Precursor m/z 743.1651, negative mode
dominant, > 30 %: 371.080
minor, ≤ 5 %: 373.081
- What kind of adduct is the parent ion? [2M-H]-
- Composition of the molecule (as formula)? C15H15F3N4O2S
- Instrument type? Bruker timsTOF Pro 2
- Which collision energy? 20 eV
- Collision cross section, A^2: 263.5
